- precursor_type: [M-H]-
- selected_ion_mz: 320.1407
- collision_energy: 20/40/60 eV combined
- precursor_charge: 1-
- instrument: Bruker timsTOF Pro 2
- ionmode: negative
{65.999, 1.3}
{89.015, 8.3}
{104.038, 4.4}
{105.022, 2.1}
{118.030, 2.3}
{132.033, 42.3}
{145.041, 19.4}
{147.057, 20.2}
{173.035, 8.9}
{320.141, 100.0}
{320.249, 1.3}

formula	C19H19N3O2
name	2-(3-cyano-4-methyl-2-oxo-1,2-dihydropyridin-1-yl)-N-[(1-phenylcyclopropyl)methyl]acetamide
smiles	Cc1ccn(CC(=O)NCC2(c3ccccc3)CC2)c(=O)c1C#N
